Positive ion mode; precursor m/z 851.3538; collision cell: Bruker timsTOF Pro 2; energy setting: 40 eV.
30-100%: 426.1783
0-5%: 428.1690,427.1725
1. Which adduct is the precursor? [2M+H]+
2. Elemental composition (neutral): C21H24ClN7O
